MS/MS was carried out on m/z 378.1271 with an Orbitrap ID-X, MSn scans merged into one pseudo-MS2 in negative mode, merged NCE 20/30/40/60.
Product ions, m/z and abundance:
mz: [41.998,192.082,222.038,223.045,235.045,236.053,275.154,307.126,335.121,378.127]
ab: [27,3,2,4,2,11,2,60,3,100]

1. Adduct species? [M-H]-
2. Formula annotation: C21H21N3O2S
3. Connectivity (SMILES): NC1CCCN(c2c(C=C3SC(=O)NC3=O)cccc2-c2ccccc2)C1
